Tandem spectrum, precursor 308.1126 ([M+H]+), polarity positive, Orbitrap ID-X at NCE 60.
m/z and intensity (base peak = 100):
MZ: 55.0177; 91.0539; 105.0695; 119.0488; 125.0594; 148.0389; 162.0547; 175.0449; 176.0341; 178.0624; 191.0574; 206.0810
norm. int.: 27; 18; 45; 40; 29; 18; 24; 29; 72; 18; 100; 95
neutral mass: 307.1056
precursor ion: C15H18NO6+
formula: C15H17NO6
smiles: CCOC(=O)c1cc(-c2c(OC)cc(OC)cc2OC)no1
